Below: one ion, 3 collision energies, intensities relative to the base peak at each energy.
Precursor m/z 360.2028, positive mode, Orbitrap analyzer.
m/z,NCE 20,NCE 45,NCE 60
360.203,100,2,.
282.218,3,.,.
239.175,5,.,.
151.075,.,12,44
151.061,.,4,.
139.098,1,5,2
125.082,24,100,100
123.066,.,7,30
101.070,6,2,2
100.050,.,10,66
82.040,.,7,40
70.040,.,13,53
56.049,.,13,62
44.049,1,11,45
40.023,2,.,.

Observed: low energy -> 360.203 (C18H26N5O3+) base peak; high energy -> 125.082 (C5H9N4+) base peak.
What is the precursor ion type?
[M+H]+
Which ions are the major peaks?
151.075 C9H11O2+; 125.082 C5H9N4+; 123.066 C5H7N4+; 82.040 C3H4N3+; 70.040 C2H4N3+; 56.049 C3H6N+; 44.049 C2H6N+
Give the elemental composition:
C18H25N5O3
Structural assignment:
COc1ccc(CC(C)CNC(=O)N2CCn3cnnc3C2)cc1OC
